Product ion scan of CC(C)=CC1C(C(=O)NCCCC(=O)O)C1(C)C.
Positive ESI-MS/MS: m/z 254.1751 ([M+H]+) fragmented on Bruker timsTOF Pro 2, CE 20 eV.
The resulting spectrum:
69.0339:46[C4H5O+] 69.0699:191[C5H9+] 81.0697:75[C6H9+] 83.0492:41[C5H7O+] 83.0854:73[C6H11+] 84.0444:36[C4H6NO+] 86.0601:170[C4H8NO+] 87.0443:40[C4H7O2+] 95.0496:22[C6H7O+] 104.0706:51[C4H10NO2+] 109.0649:39[C7H9O+] 109.1018:40[C8H13+] 112.0395:999[C5H6NO2+] 123.1172:622[C9H15+] 125.1324:150[C9H17+] 130.0500:195[C5H8NO3+] 151.1121:453[C10H15O+] 186.1129:25[C9H16NO3+] 198.1130:22[C10H16NO3+] 254.1753:633[C14H24NO3+]
